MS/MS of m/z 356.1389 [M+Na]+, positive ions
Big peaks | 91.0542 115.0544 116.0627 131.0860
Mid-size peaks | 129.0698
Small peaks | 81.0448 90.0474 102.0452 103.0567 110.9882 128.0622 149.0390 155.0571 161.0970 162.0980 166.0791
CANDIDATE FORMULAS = C14H27ClF3NS (-2.4 ppm), C13H19N9S (+3.8 ppm), C17H23N3O2S (-4.3 ppm); 49 CHNOPSFCl formulas within 10 ppm
FORMULA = C17H23N3O2S
RDBE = 8
SMILES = C(C)(C)Cn1cc(S(=O)(=O)NC2CCc3cc(C)ccc32)cn1
INSTRUMENT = Bruker timsTOF Pro 2
COLLISION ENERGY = 60 eV
CCS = 187.1
